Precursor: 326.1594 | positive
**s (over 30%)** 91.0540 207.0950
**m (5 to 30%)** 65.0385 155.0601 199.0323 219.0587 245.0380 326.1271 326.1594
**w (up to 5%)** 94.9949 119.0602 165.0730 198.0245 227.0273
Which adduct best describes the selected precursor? [M+Na]+
How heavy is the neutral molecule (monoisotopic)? 303.1695
Possible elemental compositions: C12H22FN5O3 (-1.6 ppm), C15H21N5O2 (+2.2 ppm), C14H26ClN3O2 (-3.9 ppm), C10H22ClN9 (+5.0 ppm); 9 CHNOPSFCl formulas within 5 ppm
State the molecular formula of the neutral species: C15H21N5O2
Fragment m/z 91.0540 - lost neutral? C8H14N5NaO2
Resolved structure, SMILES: c1(NC(=O)COc2ccc(C(C)CC)cc2)nnn(CC)n1
Annotated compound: 2-[4-(butan-2-yl)phenoxy]-N-(2-ethyl-2H-tetrazol-5-yl)acetamide
Which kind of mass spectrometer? Orbitrap ID-X, MSn scans merged into one pseudo-MS2
Collision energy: stepped or merged NCE 20/30/40/60
